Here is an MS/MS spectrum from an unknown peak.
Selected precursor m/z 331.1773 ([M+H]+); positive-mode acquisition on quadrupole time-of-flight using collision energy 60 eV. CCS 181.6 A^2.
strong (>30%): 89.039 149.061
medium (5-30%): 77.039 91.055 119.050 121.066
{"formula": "C17H22N4O3", "smiles": "COCc1cccc(C(=O)N2CC(OC)CC2c2nncn2C)c1"}
